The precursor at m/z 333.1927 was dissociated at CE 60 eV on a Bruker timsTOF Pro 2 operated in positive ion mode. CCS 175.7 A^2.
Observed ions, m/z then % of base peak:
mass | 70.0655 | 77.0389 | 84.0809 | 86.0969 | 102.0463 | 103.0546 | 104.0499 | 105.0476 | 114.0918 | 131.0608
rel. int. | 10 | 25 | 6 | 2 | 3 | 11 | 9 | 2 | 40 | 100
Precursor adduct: [M+H]+. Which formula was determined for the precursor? C17H25N4O3+. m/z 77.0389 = C6H5+. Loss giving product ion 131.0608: C9H18N2O3. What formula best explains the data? C17H24N4O3. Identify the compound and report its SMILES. [nH]1ncc2ccc(CN(CCN3CCOCC3)CC(=O)OC)cc12.
